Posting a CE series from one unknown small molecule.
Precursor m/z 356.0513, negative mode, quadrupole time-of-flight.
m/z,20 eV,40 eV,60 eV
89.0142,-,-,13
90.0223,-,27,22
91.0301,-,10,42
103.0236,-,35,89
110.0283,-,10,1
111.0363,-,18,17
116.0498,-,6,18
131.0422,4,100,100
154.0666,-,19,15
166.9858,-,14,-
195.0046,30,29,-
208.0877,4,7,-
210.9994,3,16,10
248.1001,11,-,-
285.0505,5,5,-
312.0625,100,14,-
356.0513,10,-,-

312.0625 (C13H12F2N3O2S-) is most intense at low collision energy but is overtaken by 131.0422 (C5H5F2N2-) at high collision energy.
1. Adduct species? [M-H]-
2. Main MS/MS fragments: 312.0625 C13H12F2N3O2S-; 195.0046 C5H5F2N2O2S-; 131.0422 C5H5F2N2-; 116.0498 C8H6N-; 111.0363 C5H4FN2-; 91.0301 C5H3N2-; 90.0223 C5H2N2-; 89.0142 C5HN2-
3. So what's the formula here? C14H13F2N3O4S
4. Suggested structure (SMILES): n1cc(S(=O)(=O)N2CCc3cccc(C(=O)O)c32)cn1CC(F)F
